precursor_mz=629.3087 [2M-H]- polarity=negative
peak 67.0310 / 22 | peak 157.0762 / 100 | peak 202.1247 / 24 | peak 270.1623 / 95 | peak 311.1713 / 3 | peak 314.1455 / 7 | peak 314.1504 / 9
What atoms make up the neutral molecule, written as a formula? C17H21N3O3. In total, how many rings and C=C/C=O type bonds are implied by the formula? 9. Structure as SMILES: c1cc(C(=O)NC(CC(C)C)C(=O)O)ccc1Cn1ccnc1. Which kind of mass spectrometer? Bruker timsTOF Pro 2. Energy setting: 60 eV. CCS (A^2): 258.9.
